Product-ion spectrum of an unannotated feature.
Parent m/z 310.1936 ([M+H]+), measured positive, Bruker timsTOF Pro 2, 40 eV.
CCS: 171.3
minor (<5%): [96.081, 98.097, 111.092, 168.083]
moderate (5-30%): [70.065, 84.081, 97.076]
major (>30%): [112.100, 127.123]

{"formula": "C16H24FN3O2", "smiles": "CC1CN(C)CCN1CC(=O)NCCOc1cccc(F)c1"}
